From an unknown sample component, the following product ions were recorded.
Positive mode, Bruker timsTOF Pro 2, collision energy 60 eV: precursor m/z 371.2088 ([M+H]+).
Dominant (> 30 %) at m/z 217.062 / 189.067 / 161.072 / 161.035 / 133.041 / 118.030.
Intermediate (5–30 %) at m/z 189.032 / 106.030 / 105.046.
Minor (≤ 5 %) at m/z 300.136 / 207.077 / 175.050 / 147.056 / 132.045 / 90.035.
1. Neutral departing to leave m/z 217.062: C9H18N2
2. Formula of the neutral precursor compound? C20H26N4O3
3. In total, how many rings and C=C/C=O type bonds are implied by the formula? 10
4. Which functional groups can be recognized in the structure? amide; tertiary amine; benzene ring; piperidine; pyrrolidine; pyrimidine
5. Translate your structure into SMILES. CCn1c(=O)[nH]c2cc(C(=O)N3CCCC(N4CCCC4)C3)ccc2c1=O
